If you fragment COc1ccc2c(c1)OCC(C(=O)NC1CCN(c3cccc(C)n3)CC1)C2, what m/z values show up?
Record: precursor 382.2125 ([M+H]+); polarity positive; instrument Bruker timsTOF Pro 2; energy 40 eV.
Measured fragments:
	(92.051, 0.043) C6H6N+
	(121.077, 1.000) C7H9N2+
	(135.081, 0.044) C9H11O+
	(135.093, 0.021) C8H11N2+
	(137.060, 0.095) C8H9O2+
	(138.092, 0.022) C8H12NO+
	(147.092, 0.123) C9H11N2+
	(163.076, 0.174) C10H11O2+
	(173.108, 0.028) C11H13N2+
	(175.124, 0.566) C11H15N2+
	(192.151, 0.031) C11H18N3+
	(246.161, 0.033) C14H20N3O+
	(382.214, 0.189) C22H28N3O3+
CCS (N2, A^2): 184.2
